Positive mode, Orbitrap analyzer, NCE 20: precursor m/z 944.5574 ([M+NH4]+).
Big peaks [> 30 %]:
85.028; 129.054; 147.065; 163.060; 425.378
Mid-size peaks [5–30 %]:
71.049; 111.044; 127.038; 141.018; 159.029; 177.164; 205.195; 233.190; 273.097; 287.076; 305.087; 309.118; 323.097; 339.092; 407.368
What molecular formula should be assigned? C48H78O17. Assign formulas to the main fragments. 425.378 C30H49O+; 407.368 C30H47+; 309.118 C12H21O9+; 305.087 C12H17O9+; 163.060 C6H11O5+; 147.065 C6H11O4+; 129.054 C6H9O3+; 85.028 C4H5O2+. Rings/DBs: 10. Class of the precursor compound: Lipids and lipid-like molecules > Prenol lipids > Terpene glycosides. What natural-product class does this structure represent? Terpenoids / Triterpenoids / Oleanane triterpenoids. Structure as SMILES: CC1OC(OC2C(OC3C(OC4CCC5(C)C(CCC6(C)C5CC=C5C7CC(C)(C)CC(O)C7(C)CCC56C)C4(C)C)OC(C(=O)O)C(O)C3O)OC(CO)C(O)C2O)C(O)C(O)C1O. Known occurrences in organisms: Pueraria montana, Abrus precatorius.
